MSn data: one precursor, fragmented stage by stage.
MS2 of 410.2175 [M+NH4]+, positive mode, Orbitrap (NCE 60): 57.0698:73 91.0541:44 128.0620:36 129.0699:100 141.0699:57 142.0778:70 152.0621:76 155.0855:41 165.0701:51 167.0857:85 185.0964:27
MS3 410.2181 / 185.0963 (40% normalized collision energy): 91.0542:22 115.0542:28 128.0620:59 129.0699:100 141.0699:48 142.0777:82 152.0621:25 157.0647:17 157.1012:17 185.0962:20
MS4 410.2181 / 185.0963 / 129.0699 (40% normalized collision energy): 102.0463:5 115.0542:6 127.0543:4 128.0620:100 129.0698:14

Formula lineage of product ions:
C21H32NO7+, minus C8H19NO6 gives C13H13O+, minus C3H4O gives C10H9+
Predicted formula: C21H28O7. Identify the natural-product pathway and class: Terpenoids / Sesquiterpenoids / Germacrane sesquiterpenoids. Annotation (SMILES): C=C1C(=O)OC2C=C(CO)CCC=C(C=O)C(OC)C(OC(=O)C(C)CC)C12.
